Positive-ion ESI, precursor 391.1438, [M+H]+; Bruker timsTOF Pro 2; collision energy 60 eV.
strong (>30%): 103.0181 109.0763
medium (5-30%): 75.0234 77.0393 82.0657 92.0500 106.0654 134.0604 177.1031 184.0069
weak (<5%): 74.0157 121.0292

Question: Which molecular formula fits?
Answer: C18H22N4O4S
Question: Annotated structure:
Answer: CNC(=O)c1ccc(S(=O)(=O)NC2(c3noc(C4CC4)n3)CCCC2)cc1
